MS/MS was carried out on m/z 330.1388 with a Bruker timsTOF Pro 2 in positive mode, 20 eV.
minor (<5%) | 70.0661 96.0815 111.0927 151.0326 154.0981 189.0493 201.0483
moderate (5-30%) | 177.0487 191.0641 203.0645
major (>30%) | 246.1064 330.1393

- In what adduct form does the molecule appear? [M+H]+
- Formula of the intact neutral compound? C16H19N5OS
- What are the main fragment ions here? 246.1064 C13H16N3S+; 203.0645 C11H11N2S+; 191.0641 C10H11N2S+; 177.0487 C9H9N2S+; 154.0981 C7H12N3O+
- Canonical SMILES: Cc1nc(CN2CCCN(c3nc4ccccc4s3)CC2)no1
